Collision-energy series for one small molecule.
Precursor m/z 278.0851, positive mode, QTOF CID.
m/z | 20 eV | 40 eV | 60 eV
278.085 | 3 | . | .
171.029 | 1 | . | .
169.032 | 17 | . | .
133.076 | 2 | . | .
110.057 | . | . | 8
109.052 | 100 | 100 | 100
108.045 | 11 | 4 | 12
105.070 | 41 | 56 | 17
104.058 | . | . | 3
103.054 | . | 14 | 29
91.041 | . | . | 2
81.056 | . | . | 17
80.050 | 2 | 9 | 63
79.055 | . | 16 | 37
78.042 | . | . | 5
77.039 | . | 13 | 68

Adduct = [M+H]+
Fragments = 169.032 C8H9O2S+, 109.052 C6H7NO+, 108.045 C6H6NO+, 105.070 C8H9+, 103.054 C8H7+, 80.050 C5H6N+, 79.055 C6H7+, 77.039 C6H5+
Formula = C14H15NO3S
Smiles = Cc1ccc(S(=O)(=O)Nc2ccccc2O)c(C)c1
